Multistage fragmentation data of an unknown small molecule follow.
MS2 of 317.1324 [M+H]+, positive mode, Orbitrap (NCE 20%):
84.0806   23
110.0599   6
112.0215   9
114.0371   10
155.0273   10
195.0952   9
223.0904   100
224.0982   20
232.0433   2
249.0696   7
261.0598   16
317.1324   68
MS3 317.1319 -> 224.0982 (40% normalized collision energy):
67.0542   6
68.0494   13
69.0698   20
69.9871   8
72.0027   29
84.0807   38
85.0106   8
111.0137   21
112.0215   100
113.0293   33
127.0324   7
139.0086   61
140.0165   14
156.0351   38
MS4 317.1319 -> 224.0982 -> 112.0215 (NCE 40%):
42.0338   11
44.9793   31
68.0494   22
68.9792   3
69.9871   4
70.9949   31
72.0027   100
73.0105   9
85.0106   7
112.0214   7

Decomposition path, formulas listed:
C17H21N2O2S+ -(C6H5O)-> C11H16N2OS+ -(C6H10NO)-> C5H6NS+
Formula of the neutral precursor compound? C17H20N2O2S. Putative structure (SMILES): Cc1nc(COc2ccccc2)sc1C(=O)NC1CCCC1.
